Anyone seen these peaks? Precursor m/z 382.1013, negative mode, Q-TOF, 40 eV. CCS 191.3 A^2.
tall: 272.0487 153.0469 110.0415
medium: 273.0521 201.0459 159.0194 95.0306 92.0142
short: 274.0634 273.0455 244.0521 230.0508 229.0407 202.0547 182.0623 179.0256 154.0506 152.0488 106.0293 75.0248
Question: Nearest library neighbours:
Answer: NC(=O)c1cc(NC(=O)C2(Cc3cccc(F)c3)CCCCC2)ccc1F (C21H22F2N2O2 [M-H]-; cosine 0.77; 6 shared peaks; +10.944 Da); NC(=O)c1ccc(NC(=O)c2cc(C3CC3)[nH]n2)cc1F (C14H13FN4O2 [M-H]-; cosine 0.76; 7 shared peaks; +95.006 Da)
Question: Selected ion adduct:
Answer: [M-H]-
Question: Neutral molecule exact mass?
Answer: 383.1081
Question: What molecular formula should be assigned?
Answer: C20H15F2N3O3
Question: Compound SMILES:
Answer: NC(=O)c1ccc(NC(=O)c2cccnc2OCc2ccccc2F)cc1F
